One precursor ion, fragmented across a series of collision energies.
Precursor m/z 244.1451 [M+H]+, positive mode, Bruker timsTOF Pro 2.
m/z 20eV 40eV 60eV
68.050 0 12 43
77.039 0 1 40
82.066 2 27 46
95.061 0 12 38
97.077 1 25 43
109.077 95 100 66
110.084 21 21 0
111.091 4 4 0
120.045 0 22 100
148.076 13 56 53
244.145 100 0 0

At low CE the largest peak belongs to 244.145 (C14H18N3O+); by high CE, 120.045 (C7H6NO+) is largest.
FORMULA	C14H17N3O
SMILES	c1(CN2CCOc3ccccc32)cn(C)nc1C
